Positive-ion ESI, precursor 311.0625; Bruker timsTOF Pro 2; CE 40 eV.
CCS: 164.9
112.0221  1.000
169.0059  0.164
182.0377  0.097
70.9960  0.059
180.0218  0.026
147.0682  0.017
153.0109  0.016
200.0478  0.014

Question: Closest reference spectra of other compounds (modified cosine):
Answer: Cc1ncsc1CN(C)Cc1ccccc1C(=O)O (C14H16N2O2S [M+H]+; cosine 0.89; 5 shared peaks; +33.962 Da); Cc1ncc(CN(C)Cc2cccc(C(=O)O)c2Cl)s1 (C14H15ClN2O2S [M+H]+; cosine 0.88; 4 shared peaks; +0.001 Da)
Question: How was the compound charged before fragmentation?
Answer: [M+H]+
Question: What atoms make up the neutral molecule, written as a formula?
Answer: C14H15ClN2O2S
Question: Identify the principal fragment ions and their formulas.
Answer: 182.0377 C9H9ClNO+, 112.0221 C5H6NS+
Question: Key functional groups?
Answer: carboxylic acid, tertiary amine, benzene ring, thiazole, aryl chloride
Question: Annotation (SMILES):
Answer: Cc1ncc(CN(C)Cc2c(Cl)cccc2C(=O)O)s1
